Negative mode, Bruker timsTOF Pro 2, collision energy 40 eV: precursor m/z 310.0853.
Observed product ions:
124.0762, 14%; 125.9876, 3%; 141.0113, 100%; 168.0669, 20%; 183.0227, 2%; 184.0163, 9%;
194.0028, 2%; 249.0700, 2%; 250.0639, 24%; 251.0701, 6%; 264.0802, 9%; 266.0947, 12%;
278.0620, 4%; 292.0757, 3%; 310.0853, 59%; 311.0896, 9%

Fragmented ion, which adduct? [M-H]-
Observed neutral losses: CO2 (carbon dioxide) to 266.0947
Write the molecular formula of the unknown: C15H18ClNO4
Structure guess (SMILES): COc1cc(C(=O)NC2CCC(C(=O)O)CC2)ccc1Cl
